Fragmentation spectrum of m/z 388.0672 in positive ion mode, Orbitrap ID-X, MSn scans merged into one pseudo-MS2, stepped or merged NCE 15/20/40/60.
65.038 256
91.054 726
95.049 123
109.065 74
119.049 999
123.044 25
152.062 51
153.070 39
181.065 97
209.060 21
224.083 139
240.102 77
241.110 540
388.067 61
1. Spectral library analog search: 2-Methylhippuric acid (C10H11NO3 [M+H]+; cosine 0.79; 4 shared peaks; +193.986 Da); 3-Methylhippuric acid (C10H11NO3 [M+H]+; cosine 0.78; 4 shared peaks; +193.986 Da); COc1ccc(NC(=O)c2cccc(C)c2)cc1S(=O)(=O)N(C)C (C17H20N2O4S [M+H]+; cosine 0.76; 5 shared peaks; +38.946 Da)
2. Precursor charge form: [M+H]+
3. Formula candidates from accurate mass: C19H17NO4S2 (+0.1 ppm), C17H17ClF2NO3P (-0.9 ppm), C13H17Cl2F6NO (+2.0 ppm), C12H14FN7O3S2 (+4.0 ppm), C16H10FN5O6 (-4.1 ppm); 86 CHNOPSFCl formulas within 5 ppm
4. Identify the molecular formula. C19H17NO4S2
5. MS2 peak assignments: 241.110 C15H15NO2+, 224.083 C15H12O2+, 119.049 C8H7O+, 91.054 C7H7+, 65.038 C5H5+
6. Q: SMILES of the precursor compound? COc1ccc(N(C(=O)c2ccccc2C)S(=O)(=O)c2cccs2)cc1
